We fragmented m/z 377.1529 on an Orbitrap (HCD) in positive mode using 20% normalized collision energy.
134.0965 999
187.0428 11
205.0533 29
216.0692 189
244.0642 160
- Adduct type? [M+H]+
- Candidate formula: C19H24N2O4S
- Fragment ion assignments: 244.0642 C10H14NO4S+; 216.0692 C9H14NO3S+; 134.0965 C9H12N+
- Structure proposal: O=C(NCC(=O)N1CCCc2ccccc21)C1CC12CCS(=O)(=O)CC2
